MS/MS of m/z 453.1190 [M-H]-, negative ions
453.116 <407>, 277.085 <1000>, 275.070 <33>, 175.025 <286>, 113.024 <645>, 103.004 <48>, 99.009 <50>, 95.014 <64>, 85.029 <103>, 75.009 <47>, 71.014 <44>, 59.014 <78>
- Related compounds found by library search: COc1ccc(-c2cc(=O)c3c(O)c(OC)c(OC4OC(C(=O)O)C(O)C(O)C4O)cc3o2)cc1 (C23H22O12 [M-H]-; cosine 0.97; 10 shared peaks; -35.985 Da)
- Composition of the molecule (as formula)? C24H22O9
- Deduced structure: O=C(O)C1OC(Oc2c(-c3ccccc3)cc(O)c(-c3ccccc3)c2O)C(O)C(O)C1O
- Proper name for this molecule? Echoside C
- Which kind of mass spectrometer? Orbitrap ID-X
- Energy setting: NCE 20%
